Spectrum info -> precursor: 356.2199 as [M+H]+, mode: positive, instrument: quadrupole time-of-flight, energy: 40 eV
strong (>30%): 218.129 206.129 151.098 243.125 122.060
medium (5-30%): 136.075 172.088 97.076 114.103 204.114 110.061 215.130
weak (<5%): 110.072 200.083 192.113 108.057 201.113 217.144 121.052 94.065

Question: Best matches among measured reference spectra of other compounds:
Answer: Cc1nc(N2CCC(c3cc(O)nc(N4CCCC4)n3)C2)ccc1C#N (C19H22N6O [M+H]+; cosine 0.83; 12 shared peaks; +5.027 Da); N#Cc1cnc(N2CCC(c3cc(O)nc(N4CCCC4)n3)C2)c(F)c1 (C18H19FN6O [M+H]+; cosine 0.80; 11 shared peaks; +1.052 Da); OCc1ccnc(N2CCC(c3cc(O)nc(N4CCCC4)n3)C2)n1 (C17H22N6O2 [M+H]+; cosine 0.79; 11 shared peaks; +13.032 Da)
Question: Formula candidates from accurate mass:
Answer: C18H25N7O (+1.6 ppm), C14H33N3O5S (-4.1 ppm), C17H32F3NOS (-8.6 ppm); 34 CHNOPSFCl formulas within 10 ppm
Question: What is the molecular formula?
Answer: C18H25N7O
Question: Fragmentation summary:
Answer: 218.129 C12H16N3O+; 206.129 C11H16N3O+; 204.114 C11H14N3O+; 172.088 C10H10N3+; 151.098 C7H11N4+
Question: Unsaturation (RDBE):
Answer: 10
Question: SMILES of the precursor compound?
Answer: CCNc1nccnc1N1CCC(c2cc(O)nc(N3CCCC3)n2)C1
